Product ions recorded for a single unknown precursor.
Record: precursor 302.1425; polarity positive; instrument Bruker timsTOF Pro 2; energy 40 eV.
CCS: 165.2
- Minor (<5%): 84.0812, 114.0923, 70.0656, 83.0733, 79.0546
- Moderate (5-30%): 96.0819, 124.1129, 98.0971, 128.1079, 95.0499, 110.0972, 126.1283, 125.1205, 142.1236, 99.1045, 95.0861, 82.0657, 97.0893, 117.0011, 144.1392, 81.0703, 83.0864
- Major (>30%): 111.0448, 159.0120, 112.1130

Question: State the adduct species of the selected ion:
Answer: [M+H]+
Question: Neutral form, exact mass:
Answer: 301.1348
Question: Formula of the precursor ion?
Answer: C14H24NO4S+
Question: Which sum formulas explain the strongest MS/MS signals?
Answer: 159.0120 C6H7O3S+, 124.1129 C8H14N+, 112.1130 C7H14N+, 98.0971 C6H12N+, 96.0819 C6H10N+
Question: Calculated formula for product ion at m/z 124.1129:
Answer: C8H14N+
Question: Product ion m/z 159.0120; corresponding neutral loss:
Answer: C8H17NO
Question: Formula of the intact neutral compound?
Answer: C14H23NO4S
Question: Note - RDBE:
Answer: 4
Question: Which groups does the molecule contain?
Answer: alcohol; sulfonamide; furan
Question: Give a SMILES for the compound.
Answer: Cc1cc(S(=O)(=O)N2CCCC(CCO)CC2)c(C)o1
Question: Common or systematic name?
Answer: 2-{1-[(2,5-dimethylfuran-3-yl)sulfonyl]azepan-4-yl}ethan-1-ol
